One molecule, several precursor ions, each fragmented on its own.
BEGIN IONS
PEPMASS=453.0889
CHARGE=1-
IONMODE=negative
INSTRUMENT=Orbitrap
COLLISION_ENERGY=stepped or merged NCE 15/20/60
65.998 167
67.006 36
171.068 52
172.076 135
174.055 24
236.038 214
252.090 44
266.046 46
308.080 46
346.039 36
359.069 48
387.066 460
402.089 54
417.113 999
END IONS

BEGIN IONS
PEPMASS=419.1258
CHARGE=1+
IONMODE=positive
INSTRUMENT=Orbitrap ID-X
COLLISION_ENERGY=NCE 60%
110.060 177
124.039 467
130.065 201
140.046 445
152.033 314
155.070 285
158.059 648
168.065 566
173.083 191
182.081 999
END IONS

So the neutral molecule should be 418.1195 from 453.0889 as [M+Cl]-, 418.1185 from 419.1258 as [M+H]+.
formula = C20H22N2O6S
fragments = from the [M+H]+ precursor, 182.081 C9H12NO3+; 168.065 C8H10NO3+; 158.059 C10H8NO+; 155.070 C8H11O3+; 130.065 C9H8N+
smiles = COc1cc(NS(=O)(=O)c2ccc(-c3c(C)noc3C)cc2)cc(OC)c1OC
name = 4-(3,5-DIMETHYL-1,2-OXAZOL-4-YL)-N-(3,4,5-TRIMETHOXYPHENYL)BENZENE-1-SULFONAMIDE
